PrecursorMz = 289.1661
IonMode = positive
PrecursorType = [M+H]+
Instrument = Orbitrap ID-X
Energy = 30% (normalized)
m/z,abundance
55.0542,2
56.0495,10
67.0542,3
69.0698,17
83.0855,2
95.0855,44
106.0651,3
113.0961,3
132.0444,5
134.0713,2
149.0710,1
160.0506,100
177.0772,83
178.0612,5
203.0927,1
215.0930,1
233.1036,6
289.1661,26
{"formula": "C15H20N4O2", "smiles": "Cn1nnc2cc(C(=O)NC3CCOC(C)(C)C3)ccc21"}
